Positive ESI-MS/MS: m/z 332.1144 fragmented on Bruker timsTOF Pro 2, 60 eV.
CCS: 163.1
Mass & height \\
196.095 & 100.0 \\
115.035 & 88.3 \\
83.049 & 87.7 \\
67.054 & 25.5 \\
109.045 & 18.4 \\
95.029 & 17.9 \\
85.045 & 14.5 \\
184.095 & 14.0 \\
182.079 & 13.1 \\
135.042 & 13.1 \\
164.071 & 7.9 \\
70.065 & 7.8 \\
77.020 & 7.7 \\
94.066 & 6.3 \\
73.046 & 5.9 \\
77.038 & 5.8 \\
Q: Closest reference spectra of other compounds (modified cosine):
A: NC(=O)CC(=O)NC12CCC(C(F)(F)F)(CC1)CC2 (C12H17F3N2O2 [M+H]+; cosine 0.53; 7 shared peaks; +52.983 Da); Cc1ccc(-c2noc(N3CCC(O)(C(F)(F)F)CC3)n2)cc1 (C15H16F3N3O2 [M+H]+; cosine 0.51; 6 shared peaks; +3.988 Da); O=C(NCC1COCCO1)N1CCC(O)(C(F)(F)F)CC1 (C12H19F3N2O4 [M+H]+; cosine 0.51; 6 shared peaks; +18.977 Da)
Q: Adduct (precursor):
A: [M+H]+
Q: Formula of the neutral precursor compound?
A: C12H20F3NO4S
Q: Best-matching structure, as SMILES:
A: O=S(=O)(CC1CCOC1)N1CCC(C(O)C(F)(F)F)CC1
